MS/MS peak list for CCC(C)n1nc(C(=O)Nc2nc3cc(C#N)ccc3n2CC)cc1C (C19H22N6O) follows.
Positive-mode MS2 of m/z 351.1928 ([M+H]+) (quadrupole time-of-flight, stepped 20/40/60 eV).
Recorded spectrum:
质荷比|相对强度 [%]|归属
109.040|100|C5H5N2O+
351.193|66|C19H23N6O+
165.103|31|C9H13N2O+
187.098|6|C10H11N4+
295.131|4|C15H15N6O+
159.067|2|C8H7N4+
CCS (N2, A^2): 192.9
